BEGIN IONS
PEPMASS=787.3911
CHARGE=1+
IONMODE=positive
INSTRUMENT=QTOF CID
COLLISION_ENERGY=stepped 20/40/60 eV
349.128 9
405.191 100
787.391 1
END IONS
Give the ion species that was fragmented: [2M+Na]+
How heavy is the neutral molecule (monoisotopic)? 382.2005
What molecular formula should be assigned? C21H26N4O3
Product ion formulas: 349.128 C17H18N4NaO3+
Compound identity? 3-[2-(1-tert-butyl-5-methyl-1H-pyrazole-4-carbonyl)-1,2,3,4-tetrahydroisoquinolin-5-yl]-1,3-oxazolidin-2-one
Give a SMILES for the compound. Cc1c(C(=O)N2CCc3c(cccc3N3CCOC3=O)C2)cnn1C(C)(C)C
